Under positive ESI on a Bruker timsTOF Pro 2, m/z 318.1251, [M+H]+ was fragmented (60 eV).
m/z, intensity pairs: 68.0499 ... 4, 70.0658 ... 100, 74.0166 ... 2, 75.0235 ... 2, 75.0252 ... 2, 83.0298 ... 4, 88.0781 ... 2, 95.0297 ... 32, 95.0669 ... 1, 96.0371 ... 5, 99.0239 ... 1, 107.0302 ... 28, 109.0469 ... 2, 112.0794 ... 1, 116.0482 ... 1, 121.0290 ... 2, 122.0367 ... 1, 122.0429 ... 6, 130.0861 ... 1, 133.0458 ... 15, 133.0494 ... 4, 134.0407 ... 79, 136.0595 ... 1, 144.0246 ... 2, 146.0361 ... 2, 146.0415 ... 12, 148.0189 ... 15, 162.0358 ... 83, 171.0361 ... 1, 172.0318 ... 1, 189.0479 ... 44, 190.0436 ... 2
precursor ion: C16H17FN3O3+
fragments: 189.0479 C10H6FN2O+; 95.0297 C6H4F+; 70.0658 C4H8N+
formula: C16H16FN3O3
groups: ester, amide, benzene ring, pyrrolidine, pyrazole, aryl fluoride
smiles: CC(=O)N1CCC(OC(=O)c2c[nH]nc2-c2ccc(F)cc2)C1
